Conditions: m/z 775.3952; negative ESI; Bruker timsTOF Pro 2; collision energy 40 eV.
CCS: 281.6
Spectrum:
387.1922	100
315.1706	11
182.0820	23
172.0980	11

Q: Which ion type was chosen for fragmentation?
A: [2M-H]-
Q: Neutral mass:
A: 388.1998
Q: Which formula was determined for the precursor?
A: C42H55N4O10-
Q: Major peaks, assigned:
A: 387.1922 C21H27N2O5-, 315.1706 C18H23N2O3-, 182.0820 C9H12NO3-
Q: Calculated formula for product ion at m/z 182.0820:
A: C9H12NO3-
Q: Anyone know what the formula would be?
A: C21H28N2O5
Q: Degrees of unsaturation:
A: 9
Q: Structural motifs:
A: carboxylic acid; amide; lactam; benzene ring
Q: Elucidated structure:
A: Cc1cccc(N2CC(C(=O)N(CCC(=O)O)C3CCOCC3)CC2=O)c1C
